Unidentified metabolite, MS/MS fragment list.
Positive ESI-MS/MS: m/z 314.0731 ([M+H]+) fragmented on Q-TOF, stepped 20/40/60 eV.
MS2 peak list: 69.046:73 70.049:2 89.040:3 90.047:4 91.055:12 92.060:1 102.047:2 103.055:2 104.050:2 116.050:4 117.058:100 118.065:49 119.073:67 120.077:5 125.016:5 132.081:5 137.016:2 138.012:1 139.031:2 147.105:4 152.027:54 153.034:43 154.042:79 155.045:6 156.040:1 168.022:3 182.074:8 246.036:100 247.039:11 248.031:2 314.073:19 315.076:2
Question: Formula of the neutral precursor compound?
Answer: C13H16ClN3O2S
Question: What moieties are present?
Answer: sulfonamide, benzene ring, imidazole, aryl chloride
Question: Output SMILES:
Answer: CCS(=O)(=O)NCC(c1ccc(Cl)cc1)n1ccnc1
